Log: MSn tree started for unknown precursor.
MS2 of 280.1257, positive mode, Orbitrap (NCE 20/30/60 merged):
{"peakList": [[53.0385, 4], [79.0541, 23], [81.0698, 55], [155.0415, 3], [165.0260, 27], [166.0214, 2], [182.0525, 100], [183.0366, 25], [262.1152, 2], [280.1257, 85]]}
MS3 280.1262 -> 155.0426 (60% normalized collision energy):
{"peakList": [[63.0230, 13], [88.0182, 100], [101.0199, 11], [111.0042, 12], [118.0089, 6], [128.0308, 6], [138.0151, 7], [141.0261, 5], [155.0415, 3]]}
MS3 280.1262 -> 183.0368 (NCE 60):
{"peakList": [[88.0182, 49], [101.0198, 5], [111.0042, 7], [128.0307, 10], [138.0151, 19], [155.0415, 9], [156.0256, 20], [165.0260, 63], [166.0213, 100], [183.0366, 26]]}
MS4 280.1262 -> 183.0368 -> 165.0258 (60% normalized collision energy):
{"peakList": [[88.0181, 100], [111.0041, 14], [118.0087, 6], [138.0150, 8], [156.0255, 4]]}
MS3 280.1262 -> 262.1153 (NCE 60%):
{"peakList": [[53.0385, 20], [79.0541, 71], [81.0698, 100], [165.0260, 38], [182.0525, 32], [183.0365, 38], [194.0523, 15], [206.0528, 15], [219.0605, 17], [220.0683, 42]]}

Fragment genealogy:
C14H16F2N3O+ -(H2O)-> C14H14F2N3+
adduct: [M+H]+
formula: C14H15F2N3O
smiles: Fc1cc2ncc(NC3CCC(O)CC3)nc2cc1F
name: (1r,4r)-4-[(6,7-difluoroquinoxalin-2-yl)amino]cyclohexan-1-ol
